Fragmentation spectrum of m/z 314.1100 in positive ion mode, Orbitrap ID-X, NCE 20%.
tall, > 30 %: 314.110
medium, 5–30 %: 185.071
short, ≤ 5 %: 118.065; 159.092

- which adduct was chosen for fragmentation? [M+H]+
- What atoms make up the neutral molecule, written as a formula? C17H13F2N3O
- Precursor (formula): C17H14F2N3O+
- Report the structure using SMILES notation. Cc1c(C(=O)Nc2cc(F)cc(F)c2)cnn1-c1ccccc1
